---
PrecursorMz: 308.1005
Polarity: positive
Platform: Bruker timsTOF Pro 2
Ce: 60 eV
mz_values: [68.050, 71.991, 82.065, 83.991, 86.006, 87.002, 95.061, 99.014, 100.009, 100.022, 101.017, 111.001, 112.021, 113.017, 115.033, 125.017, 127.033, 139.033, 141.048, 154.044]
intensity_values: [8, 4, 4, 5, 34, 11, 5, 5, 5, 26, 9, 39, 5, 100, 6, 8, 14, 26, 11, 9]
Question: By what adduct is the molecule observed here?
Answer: [M+H]+
Question: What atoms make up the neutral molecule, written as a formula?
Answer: C13H17N5S2
Question: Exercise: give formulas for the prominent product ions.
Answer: 139.033 C6H7N2S+; 127.033 C5H7N2S+; 113.017 C4H5N2S+; 111.001 C4H3N2S+; 86.006 C3H4NS+
Question: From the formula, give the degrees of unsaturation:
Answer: 8
Question: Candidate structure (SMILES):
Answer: c1(N2CCCN(c3nc(C4CC4)ns3)CC2)nccs1
Question: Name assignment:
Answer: 1-(3-cyclopropyl-1,2,4-thiadiazol-5-yl)-4-(1,3-thiazol-2-yl)-1,4-diazepane
